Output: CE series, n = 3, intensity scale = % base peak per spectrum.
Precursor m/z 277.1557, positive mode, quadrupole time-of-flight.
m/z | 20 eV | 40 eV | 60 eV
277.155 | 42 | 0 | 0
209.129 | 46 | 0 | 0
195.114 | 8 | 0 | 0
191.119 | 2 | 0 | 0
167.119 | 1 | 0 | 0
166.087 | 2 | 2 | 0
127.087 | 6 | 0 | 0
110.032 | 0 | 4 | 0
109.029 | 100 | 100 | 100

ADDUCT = [M+H]+
FRAGMENTS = 209.129 C11H17N2O2+, 109.029 C6H5O2+
FORMULA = C15H20N2O3
SMILES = Cc1occc1C(=O)N1CCCN(C(=O)C2CC2)CC1
